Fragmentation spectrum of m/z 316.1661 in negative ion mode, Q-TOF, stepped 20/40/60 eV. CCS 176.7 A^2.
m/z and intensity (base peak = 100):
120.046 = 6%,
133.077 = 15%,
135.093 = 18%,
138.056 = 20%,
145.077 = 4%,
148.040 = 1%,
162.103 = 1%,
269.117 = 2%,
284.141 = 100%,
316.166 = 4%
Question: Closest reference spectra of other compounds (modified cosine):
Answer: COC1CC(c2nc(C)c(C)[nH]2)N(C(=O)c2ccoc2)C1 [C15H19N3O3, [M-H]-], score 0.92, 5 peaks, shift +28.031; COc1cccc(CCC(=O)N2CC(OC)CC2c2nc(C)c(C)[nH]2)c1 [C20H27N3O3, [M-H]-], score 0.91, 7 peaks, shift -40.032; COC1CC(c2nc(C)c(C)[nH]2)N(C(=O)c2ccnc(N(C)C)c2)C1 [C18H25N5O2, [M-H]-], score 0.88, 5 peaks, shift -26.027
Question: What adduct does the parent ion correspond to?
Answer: [M-H]-
Question: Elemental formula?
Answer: C17H23N3O3
Question: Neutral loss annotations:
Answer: CH4O (methanol) to 284.141
Question: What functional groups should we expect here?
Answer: amide, methoxy, pyrrolidine, furan, imidazole
Question: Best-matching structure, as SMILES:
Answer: COC1CC(c2nc(C)c(C)[nH]2)N(C(=O)c2c(C)coc2C)C1
